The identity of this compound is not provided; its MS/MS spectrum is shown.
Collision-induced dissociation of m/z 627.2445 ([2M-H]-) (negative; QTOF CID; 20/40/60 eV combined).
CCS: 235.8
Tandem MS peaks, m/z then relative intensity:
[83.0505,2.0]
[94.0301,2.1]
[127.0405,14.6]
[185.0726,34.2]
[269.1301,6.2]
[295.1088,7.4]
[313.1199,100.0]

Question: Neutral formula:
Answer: C17H18N2O4
Question: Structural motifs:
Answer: carboxylic acid; amide; benzene ring; pyridine
Question: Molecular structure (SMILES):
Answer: CC(C)(CC(=O)Nc1cccc(Oc2ccccn2)c1)C(=O)O
